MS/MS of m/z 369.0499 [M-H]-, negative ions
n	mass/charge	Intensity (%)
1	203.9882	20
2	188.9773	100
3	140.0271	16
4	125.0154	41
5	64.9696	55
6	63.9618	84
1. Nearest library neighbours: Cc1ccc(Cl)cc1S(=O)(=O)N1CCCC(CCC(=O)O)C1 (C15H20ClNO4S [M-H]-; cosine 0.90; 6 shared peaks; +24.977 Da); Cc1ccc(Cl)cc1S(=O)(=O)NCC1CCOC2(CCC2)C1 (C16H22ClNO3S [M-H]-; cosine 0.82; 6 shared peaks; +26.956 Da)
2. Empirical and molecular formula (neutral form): C16H19ClN2O2S2
3. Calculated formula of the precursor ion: C16H18ClN2O2S2-
4. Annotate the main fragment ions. 203.9882 C7H7ClNO2S-, 64.9696 HO2S-, 63.9618 O2S-
5. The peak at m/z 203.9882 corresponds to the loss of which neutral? C9H11NS
6. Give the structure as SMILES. Cc1ccc(Cl)cc1S(=O)(=O)NC1CCN(Cc2ccsc2)C1
7. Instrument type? Orbitrap ID-X
8. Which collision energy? NCE 60
